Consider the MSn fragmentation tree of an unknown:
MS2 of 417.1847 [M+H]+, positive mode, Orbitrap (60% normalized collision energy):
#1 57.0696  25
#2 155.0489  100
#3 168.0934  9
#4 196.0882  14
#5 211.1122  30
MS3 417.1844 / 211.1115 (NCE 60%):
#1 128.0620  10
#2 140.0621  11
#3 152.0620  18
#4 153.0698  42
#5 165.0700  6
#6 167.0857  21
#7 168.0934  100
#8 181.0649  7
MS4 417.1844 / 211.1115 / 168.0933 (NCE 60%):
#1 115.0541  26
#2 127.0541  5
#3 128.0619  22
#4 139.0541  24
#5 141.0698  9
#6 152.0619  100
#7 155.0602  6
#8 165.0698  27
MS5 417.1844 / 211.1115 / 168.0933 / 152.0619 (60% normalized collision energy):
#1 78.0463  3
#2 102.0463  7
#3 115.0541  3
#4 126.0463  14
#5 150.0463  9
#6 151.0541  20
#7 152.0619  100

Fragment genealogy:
C22H29N2O4S+, minus C7H14N2O3S gives C15H15O+, minus C2H3O gives C13H12+, minus CH4 gives C12H8+
Formula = C22H28N2O4S
Smiles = COCCOC(=O)C1=C(C)N=C2SC(C)C(=O)N2C1c1ccc(C(C)(C)C)cc1
